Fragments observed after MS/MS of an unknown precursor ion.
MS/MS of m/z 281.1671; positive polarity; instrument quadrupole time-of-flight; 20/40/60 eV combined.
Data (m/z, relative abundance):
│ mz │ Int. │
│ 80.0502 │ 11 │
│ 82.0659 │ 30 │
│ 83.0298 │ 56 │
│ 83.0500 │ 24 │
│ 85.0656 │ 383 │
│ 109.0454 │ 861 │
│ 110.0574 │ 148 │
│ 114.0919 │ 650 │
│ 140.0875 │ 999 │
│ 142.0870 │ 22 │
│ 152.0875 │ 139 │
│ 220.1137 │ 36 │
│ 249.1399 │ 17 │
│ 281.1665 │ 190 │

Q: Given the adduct [M+H]+, what is the neutral mass? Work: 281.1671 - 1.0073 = 280.1598 Da.
Considering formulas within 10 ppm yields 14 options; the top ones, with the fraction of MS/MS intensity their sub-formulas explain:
C15H21FN2O2 +4.0 ppm, 96%
C18H20N2O +8.1 ppm, 34%
C8H18F2N8O +9.5 ppm, 69%
The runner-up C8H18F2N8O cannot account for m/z 142.0870, which C15H21FN2O2 explains as C7H12NO2+.
Best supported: C15H21FN2O2, mass error +4.0 ppm, RDBE 6.
Fragment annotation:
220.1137 C13H15FNO+, loss of C2H7NO
152.0875 C9H11FN+, loss of C6H11NO2
140.0875 C8H11FN+, loss of C7H11NO2
114.0919 C6H12NO+, loss of C9H10FNO
109.0454 C7H6F+, loss of C8H16N2O2; fluorobenzyl
85.0656 C5H9O+, loss of C10H13FN2O
82.0659 C5H8N+, loss of C10H14FNO2
Substructures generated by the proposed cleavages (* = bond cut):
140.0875 *N(C)Cc1ccccc1F
114.0919 *C1(OC)CCNCC1
109.0454 *Cc1ccccc1F
82.0659 *C1(*)CCNCC1
Top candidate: N-[(2-fluorophenyl)methyl]-4-methoxy-N-methylpiperidine-4-carboxamide, C15H21FN2O2, SMILES COC1(C(=O)N(C)Cc2ccccc2F)CCNCC1
